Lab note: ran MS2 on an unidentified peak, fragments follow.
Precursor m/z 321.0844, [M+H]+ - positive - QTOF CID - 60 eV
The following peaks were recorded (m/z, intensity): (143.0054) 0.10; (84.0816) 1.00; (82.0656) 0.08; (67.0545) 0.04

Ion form [M+H]+; neutral M computed as 321.0844 - 1.0073 = 320.0771.
formula_candidates=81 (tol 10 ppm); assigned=C13H18ClFN2O2S; error=+3.0 ppm; rdbe=5
Product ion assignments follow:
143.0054 C7H5ClF+, loss of C6H14N2O2S
84.0816 C5H10N+, loss of C8H9ClFNO2S; tetrahydropyridinium (piperidine type)
82.0656 C5H8N+, loss of C8H11ClFNO2S
67.0545 C5H7+, loss of C8H12ClFN2O2S
Final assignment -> 2-chloro-4-fluoro-N,5-dimethyl-N-(piperidin-4-yl)benzene-1-sulfonamide, C13H18ClFN2O2S, C1CNCCC1N(C)S(=O)(=O)c1cc(C)c(F)cc1Cl
